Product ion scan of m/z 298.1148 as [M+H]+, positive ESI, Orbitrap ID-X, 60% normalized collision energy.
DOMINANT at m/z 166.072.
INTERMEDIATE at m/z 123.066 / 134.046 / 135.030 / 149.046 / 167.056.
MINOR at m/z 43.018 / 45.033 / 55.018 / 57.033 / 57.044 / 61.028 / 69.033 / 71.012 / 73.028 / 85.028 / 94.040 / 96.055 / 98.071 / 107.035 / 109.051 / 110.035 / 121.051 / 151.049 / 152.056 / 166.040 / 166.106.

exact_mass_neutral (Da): 297.1073. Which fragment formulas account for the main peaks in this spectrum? 166.072 C6H8N5O+; 149.046 C6H5N4O+; 135.030 C5H3N4O+; 134.046 C5H4N5+; 123.066 C5H7N4+. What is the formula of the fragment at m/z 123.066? C5H7N4+. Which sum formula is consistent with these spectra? C11H15N5O5. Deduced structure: c1nc2c(N)nc(OC)nc2n1C1OC(CO)C(O)C1O. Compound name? Spongosine.
